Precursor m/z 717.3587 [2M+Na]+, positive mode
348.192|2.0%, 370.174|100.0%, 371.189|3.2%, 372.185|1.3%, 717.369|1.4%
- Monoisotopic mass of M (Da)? 347.1845
- Composition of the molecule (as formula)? C18H25N3O4
- Give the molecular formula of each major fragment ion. 370.174 C18H25N3NaO4+
- Count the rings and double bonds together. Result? 8
- Which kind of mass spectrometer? Bruker timsTOF Pro 2
- Collision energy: 20 eV
- Collision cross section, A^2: 251.4
